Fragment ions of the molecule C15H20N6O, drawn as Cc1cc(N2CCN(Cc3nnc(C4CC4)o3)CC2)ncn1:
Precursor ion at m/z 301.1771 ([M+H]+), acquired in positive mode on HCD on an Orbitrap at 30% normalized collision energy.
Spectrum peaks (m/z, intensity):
191.1290 [100]
136.0866 [26]
301.1774 [21]
162.1023 [15]
98.0709 [2]
82.0647 [2]
56.0492 [2]
